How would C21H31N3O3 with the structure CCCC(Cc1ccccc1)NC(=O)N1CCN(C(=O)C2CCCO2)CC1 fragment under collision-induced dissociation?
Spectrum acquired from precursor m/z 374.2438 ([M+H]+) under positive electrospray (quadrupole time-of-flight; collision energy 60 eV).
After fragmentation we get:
65.0385	4	C5H5+
71.0498	76	C4H7O+
79.0557	4	C6H7+
85.0760	3	C4H9N2+
87.0926	100	C4H11N2+
91.0548	94	C7H7+
113.0708	3	C5H9N2O+
133.0504	2	C8H7NO+
CCS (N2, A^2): 189.1
